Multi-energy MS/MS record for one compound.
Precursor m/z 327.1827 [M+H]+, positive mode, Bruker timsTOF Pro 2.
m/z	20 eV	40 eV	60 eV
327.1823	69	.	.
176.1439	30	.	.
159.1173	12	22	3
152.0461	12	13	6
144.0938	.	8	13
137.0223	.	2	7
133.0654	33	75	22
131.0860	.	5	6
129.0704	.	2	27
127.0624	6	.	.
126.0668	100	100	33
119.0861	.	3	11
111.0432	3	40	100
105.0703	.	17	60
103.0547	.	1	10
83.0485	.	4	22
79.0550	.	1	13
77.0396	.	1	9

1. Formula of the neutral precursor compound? C18H22N4O2
2. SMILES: COc1cncnc1NC(=O)N1CCCC1c1cccc(C)c1C
